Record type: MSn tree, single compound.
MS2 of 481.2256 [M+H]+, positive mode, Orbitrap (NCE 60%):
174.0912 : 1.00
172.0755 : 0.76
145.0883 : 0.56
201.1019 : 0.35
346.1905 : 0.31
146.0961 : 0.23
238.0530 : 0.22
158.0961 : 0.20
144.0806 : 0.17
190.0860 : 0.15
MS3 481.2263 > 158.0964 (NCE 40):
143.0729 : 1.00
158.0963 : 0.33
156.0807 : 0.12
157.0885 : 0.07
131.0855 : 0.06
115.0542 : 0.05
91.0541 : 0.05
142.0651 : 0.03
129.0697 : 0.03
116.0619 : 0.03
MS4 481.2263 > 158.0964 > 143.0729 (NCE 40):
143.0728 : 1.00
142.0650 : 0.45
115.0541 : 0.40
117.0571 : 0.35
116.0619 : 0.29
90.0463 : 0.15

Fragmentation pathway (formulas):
C26H33N4O3S+ -(C15H21N3O3S)-> C11H12N+ -(CH3)-> C10H9N+
formula: C26H32N4O3S
name: N-[2-(5-METHYL-1H-INDOL-3-YL)ETHYL]-4-(PYRROLIDIN-1-YL)-3-(PYRROLIDINE-1-SULFONYL)BENZAMIDE
smiles: Cc1ccc2[nH]cc(CCNC(=O)c3ccc(N4CCCC4)c(S(=O)(=O)N4CCCC4)c3)c2c1
